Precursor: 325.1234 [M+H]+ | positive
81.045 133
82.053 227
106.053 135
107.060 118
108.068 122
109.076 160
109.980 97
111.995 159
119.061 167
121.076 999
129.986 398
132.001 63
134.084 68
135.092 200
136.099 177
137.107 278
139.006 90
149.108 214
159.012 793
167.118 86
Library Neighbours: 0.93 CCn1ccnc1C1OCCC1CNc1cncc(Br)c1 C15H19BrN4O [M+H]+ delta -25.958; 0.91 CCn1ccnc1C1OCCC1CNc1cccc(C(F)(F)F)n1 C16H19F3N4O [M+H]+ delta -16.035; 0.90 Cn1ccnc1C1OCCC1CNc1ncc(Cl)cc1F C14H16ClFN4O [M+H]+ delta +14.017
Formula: C15H18ClFN4O
Fragments: 159.012 C6H5ClFN2+, 149.108 C9H13N2+, 137.107 C8H13N2+, 136.099 C8H12N2+, 135.092 C8H11N2+, 129.986 C5H2ClFN+, 121.076 C7H9N2+, 82.053 C4H6N2+
Smiles: CCn1ccnc1C1OCCC1CNc1ncc(Cl)cc1F
Instrument: Bruker timsTOF Pro 2
Collision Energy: 60 eV
Ccs: 170.9
